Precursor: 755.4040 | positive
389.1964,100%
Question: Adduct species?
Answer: [2M+Na]+
Question: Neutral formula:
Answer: C21H26N4O2
Question: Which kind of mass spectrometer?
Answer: Bruker timsTOF Pro 2
Question: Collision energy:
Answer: 20 eV
Question: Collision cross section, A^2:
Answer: 267.9
